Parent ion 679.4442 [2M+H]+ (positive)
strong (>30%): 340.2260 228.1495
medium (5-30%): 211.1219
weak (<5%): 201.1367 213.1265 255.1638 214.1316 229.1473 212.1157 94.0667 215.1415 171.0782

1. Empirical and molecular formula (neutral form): C18H25N7
2. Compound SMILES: CCCc1c(NCc2nnnn2C(C)C)cnn1-c1ccccc1C
3. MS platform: Bruker timsTOF Pro 2
4. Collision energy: 20/40/60 eV combined
5. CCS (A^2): 261.5
